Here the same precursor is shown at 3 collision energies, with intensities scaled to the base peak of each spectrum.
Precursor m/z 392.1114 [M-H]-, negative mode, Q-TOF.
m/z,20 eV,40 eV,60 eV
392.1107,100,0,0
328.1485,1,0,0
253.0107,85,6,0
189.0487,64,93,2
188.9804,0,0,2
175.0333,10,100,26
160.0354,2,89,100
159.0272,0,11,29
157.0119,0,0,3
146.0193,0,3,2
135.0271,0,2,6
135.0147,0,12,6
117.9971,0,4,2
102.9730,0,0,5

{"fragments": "253.0107 C10H9N2O2S2-; 175.0333 C9H7N2S-", "formula": "C18H23N3O3S2", "smiles": "S(=O)(=O)(CC(=O)NC1CCC(C)CC1)Cc1nnc(-c2ccccc2)s1"}
